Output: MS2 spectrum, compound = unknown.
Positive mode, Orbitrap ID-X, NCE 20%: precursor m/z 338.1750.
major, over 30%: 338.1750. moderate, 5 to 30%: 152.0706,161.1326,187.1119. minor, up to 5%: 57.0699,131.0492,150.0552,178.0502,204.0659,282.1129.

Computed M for [M+H]+: 338.1750 - 1.0073 = 337.1677
The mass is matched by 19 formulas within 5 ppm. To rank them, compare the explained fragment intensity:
C21H23NO3 -0.2 ppm, 100%
C12H25FN5O3P -0.5 ppm, 87%
C18H24FNO4 -3.6 ppm, 87%
Consensus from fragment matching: C21H23NO3 (-0.2 ppm error, RDBE 11).
Candidate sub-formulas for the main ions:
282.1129 C17H16NO3+, loss of butene (C4H8)
187.1119 C13H15O+, loss of C8H9NO2
161.1326 C12H17+, loss of C9H7NO3
152.0706 C8H10NO2+, loss of C13H14O
131.0492 C9H7O+, loss of C12H17NO2
57.0699 C4H9+, loss of C17H15NO3; butyl cation
Identity: 3-(4-tert-butylphenyl)-N-(2,3-dihydro-1,4-benzodioxin-6-yl)prop-2-enamide, C21H23NO3, structure CC(C)(C)c1ccc(C=CC(=O)Nc2ccc3c(c2)OCCO3)cc1.
Chemical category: Phenylpropanoids and polyketides > Cinnamic acids and derivatives > Cinnamic acid amides
